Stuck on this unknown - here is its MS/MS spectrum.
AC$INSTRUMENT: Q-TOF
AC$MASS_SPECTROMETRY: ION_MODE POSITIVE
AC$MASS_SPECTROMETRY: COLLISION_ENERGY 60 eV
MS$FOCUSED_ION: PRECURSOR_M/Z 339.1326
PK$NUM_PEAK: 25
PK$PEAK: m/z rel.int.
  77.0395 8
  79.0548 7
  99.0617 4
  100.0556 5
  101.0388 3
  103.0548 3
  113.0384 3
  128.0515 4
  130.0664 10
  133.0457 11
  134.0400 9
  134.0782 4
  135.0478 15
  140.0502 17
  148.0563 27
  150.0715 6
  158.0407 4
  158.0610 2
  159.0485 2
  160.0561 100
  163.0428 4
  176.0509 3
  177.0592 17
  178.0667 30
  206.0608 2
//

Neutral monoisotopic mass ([M+H]+): 339.1326 - 1.0073 = 338.1253 Da
My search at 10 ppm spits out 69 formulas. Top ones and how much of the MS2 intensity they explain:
C20H19FN2S +0.1 ppm, 97%
C12H15FN8O3 +0.6 ppm, 100%
C17H17F3N2O2 +3.3 ppm, 100%
C17H20F2N2OS -3.3 ppm, 99%
Tied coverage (C17H17F3N2O2 / C12H15FN8O3). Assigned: C17H17F3N2O2 | +3.3 ppm | RDBE 9
Candidate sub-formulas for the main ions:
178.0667 C10H9FNO+, loss of C7H9F2NO
160.0561 C10H7FN+, loss of C7H11F2NO2
148.0563 C6H8F2NO+, loss of C11H10FNO
140.0502 C7H7FNO+, loss of C10H11F2NO
135.0478 C8H6FN+, loss of C9H12F2NO2
Fragment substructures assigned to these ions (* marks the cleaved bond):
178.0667 *c1cc(O)nc2c(F)cc(C)cc12
160.0561 *c1cc(*)c2cc(C)cc(F)c2n1
Conclusion: 4-[4-(difluoromethyl)piperidine-1-carbonyl]-8-fluoro-6-methylquinolin-2-ol, C17H17F3N2O2, Cc1cc(F)c2nc(O)cc(C(=O)N3CCC(C(F)F)CC3)c2c1.
